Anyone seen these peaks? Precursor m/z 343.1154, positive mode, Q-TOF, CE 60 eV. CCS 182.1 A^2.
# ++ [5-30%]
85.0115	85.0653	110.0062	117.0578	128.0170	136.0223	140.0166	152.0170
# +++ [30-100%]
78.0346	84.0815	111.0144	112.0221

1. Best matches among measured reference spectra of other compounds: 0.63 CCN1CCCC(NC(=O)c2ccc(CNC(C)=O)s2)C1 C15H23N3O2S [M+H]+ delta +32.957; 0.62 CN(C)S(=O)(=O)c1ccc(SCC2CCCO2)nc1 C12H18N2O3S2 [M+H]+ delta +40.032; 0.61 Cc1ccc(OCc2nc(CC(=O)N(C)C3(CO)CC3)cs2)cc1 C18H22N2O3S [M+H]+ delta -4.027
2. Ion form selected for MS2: [M+H]+
3. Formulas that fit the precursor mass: C15H22N2O3S2 (+2.7 ppm), C12H20F2N2O5S (+5.9 ppm), C10H20F2N6OS2 (-7.8 ppm); 85 CHNOPSFCl formulas within 10 ppm
4. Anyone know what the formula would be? C15H22N2O3S2
5. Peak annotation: 152.0170 C7H6NOS+, 136.0223 C7H6NS+, 128.0170 C5H6NOS+, 112.0221 C5H6NS+, 111.0144 C5H5NS+, 85.0115 C4H5S+, 84.0815 C5H10N+, 78.0346 C5H4N+
6. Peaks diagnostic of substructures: 84.0815 = tetrahydropyridinium (piperidine type)
7. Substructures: sulfonamide, thioether, pyridine, piperidine
8. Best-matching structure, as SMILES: O=S(=O)(c1ccc(SCC2CCCO2)nc1)N1CCCCC1
